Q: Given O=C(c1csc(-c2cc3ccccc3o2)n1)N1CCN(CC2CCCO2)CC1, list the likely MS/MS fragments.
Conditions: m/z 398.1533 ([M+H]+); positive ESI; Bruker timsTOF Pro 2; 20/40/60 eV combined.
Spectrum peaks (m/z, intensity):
+++ (>30%): 398.1541 156.0451 228.0119 271.0540. ++ (5-30%): 355.1111 297.0697 227.0277 200.0173 149.0064. + (<5%): 85.0650 128.1079 230.0125 314.0953 273.0525 143.0371 199.0326.
Ion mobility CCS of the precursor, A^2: 203.2
